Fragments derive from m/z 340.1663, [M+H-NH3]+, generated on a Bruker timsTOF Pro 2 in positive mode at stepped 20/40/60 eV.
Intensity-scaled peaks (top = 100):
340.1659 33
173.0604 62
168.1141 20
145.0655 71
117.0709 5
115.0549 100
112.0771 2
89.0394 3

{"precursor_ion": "C19H22N3O3+", "formula": "C19H24N4O3", "smiles": "C1CN(C(=O)C2(N)CCc3c(OC)cccc32)CCC1c1nc(C)no1"}
